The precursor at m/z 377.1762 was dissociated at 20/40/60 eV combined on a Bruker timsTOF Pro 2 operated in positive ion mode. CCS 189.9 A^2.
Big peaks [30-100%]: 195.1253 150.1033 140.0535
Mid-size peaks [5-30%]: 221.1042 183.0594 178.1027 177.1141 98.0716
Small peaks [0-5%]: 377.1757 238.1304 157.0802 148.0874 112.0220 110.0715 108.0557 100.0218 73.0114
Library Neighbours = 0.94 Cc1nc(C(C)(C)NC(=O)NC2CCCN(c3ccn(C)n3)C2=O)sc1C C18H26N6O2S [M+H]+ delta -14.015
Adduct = [M+H]+
Formula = C17H24N6O2S
Precursor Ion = C17H25N6O2S+
Smiles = Cc1csc(C(C)(C)NC(=O)NC2CCCN(c3ccn(C)n3)C2=O)n1
